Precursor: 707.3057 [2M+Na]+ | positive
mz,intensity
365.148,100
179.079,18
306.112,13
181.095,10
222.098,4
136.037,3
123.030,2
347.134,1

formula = C19H22N2O4
smiles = NC(=O)CC1(O)CCCN(C(=O)COc2ccc3ccccc3c2)C1
name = 2-{3-hydroxy-1-[2-(naphthalen-2-yloxy)acetyl]piperidin-3-yl}acetamide
instrument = Bruker timsTOF Pro 2
collision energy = 60 eV
ccs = 244.3
